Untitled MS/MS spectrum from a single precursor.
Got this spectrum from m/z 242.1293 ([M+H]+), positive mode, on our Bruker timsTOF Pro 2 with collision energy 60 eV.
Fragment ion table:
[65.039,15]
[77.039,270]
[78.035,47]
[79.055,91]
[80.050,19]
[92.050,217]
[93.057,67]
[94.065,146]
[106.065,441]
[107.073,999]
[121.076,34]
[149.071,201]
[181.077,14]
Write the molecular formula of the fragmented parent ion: C14H16N3O+. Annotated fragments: 149.071 C8H9N2O+; 107.073 C7H9N+; 106.065 C7H8N+; 92.050 C6H6N+; 77.039 C6H5+. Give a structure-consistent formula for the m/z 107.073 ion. C7H9N+. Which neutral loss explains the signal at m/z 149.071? C6H7N. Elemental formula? C14H15N3O. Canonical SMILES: Cc1ccc(CNC(=O)c2cccc(C)n2)cn1.
